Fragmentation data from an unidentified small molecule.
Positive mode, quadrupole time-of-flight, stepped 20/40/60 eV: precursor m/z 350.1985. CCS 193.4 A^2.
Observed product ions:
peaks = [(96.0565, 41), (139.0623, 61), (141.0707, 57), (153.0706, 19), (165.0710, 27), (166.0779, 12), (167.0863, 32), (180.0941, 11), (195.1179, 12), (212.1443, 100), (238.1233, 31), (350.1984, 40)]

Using [M+H]+, the arithmetic 350.1985 - 1.0073 gives 349.1912 Da for M.
27 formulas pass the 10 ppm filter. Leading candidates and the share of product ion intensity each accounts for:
C17H24FN5O2 -0.5 ppm, 75%
C18H28N3O2P -2.0 ppm, 64%
C20H23N5O +2.8 ppm, 87%
C17H27N5OS -6.9 ppm, 73%
The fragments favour C20H23N5O (+2.8 ppm; RDBE 12).
Given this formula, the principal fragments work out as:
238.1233 C16H16NO+, loss of C4H8N4
212.1443 C15H18N+, loss of C5H6N4O
167.0863 C13H11+, loss of C7H13N5O
165.0710 C13H9+, loss of C7H15N5O
141.0707 C11H9+, loss of C9H15N5O
139.0623 C5H7N4O+, loss of C15H17N
96.0565 C4H6N3+, loss of C16H18N2O
Possible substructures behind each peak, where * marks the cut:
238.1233 *C(=O)N1CCC(c2cccc3ccccc23)CC1
212.1443 *N1CCC(c2cccc3ccccc23)CC1
141.0707 *C(*)c1cccc2ccccc12
139.0623 *C(=O)NCc1ncn(C)n1
Confirmed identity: N-[(1-methyl-1H-1,2,4-triazol-3-yl)methyl]-4-(naphthalen-1-yl)piperidine-1-carboxamide, C20H23N5O, c1cc(C2CCN(C(=O)NCc3ncn(C)n3)CC2)c2ccccc2c1
